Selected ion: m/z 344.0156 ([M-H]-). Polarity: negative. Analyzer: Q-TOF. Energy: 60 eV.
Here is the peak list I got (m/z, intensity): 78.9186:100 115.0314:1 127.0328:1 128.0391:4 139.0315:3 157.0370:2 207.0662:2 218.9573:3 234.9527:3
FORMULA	C14H12BrN5O
FRAGMENTS	139.0315 C9H3N2-, 78.9186 Br-
DIAGNOSTIC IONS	78.9186 = bromide
SMILES	O=C(Nc1cnn(-c2ccccc2Br)c1)c1ccnn1C
